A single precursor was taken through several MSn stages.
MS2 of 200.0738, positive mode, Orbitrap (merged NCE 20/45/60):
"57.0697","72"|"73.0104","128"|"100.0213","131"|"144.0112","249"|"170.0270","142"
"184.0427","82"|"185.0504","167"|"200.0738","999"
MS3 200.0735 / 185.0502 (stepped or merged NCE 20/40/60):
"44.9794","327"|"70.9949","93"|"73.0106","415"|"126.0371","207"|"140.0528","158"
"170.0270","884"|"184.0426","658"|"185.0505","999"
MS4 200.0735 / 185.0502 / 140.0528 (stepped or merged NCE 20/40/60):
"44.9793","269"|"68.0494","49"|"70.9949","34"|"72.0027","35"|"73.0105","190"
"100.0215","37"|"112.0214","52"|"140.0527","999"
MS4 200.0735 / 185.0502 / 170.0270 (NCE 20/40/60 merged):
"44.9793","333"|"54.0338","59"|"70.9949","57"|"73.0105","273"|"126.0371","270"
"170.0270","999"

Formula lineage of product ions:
C9H14NO2S+, minus CH3 gives C8H11NO2S+, minus CHO2 gives C7H10NS+
C9H14NO2S+, minus CH3 gives C8H11NO2S+, minus CH3 gives C7H8NO2S+
1. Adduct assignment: [M+H]+
2. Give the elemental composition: C9H13NO2S
3. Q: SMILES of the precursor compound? Cc1nc(C(C)(C)C)sc1C(=O)O
4. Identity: 2-tert-butyl-4-methyl-1,3-thiazole-5-carboxylic acid
